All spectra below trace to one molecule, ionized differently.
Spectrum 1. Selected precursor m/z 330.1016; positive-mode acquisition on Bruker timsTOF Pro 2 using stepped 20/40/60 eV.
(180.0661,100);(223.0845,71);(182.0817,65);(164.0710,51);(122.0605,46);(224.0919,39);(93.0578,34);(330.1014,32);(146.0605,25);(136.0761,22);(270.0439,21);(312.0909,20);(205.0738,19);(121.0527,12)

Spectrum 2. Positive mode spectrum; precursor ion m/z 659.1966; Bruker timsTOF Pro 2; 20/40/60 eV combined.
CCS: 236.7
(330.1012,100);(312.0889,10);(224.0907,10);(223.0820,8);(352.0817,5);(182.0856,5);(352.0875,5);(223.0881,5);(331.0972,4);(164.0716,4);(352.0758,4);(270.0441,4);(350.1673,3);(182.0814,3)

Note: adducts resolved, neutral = 329.0943 from 330.1016 as [M+H]+; 329.0947 from 659.1966 as [2M+H]+.
- Formula: C14H19NO6S
- Determine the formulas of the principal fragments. from the [2M+H]+ precursor, 330.1012 C14H20NO6S+, 312.0889 C14H18NO5S+, 270.0441 C11H12NO5S+, 224.0907 C11H14NO4+, 164.0716 C9H10NO2+
- Structure, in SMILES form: S(=O)(=O)(CC(=O)Nc1ccc(OCC(=O)O)cc1C)C(C)C
- Name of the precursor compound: 2-{3-methyl-4-[2-(propane-2-sulfonyl)acetamido]phenoxy}acetic acid
